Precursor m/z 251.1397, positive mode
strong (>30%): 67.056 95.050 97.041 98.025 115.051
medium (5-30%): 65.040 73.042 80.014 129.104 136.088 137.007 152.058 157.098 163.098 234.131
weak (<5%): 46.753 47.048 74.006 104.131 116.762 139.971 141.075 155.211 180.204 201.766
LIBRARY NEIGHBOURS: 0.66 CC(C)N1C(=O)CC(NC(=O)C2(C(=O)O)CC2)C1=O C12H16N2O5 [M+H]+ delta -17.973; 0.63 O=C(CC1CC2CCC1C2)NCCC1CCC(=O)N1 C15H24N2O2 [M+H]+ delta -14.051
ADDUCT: [M+H]+
NEUTRAL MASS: 250.1317
FORMULA: C13H18N2O3
GROUPS: amide; imide
SMILES: CC(C)N1C(=O)CC(NC(=O)C2CC=CC2)C1=O
INSTRUMENT: Bruker timsTOF Pro 2
COLLISION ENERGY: 40 eV
CCS: 158.5
